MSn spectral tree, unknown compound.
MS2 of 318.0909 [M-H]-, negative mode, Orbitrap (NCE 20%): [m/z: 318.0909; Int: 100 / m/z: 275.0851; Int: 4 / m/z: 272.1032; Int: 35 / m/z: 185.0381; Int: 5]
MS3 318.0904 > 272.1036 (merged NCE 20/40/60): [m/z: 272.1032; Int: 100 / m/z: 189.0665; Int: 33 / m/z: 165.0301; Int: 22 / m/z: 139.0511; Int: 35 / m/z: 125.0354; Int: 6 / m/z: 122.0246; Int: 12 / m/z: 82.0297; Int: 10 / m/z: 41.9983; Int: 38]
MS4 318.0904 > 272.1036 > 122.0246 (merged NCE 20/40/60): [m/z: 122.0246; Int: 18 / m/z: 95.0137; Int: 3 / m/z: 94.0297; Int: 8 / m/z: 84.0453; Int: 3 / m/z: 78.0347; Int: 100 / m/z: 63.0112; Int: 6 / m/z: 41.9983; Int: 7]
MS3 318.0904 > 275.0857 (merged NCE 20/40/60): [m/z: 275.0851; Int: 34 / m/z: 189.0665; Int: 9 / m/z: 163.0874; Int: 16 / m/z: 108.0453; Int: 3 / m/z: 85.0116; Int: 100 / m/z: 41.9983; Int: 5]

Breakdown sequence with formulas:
C15H16N3O3S- -(CH2S)-> C14H14N3O3- -(C8H10N2O)-> C6H4NO2-
C15H16N3O3S- -(CHNO)-> C14H15N2O2S-
Write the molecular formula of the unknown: C15H17N3O3S. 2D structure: O=C1NC2(CCSC2)C(=O)N1CC(=O)NCc1ccccc1.
